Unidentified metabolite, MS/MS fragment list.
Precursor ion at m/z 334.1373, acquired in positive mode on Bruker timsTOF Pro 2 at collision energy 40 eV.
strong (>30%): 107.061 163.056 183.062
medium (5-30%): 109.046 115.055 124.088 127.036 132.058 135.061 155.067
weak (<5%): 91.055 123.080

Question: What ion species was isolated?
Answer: [M+H]+
Question: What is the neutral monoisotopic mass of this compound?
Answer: 333.1289
Question: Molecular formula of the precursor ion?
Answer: C17H18F2N3O2+
Question: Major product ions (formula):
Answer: 183.062 C10H9F2O+; 163.056 C7H9F2O2+; 155.067 C9H9F2+
Question: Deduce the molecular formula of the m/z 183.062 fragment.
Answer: C10H9F2O+
Question: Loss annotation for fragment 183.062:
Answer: C7H9N3O
Question: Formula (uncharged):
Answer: C17H17F2N3O2
Question: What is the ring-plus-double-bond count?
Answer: 10
Question: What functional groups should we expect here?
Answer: amide; benzene ring
Question: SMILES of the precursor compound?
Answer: c1cncc(C(C)NC(=O)C2Cc3ccccc3OC2C(F)F)n1
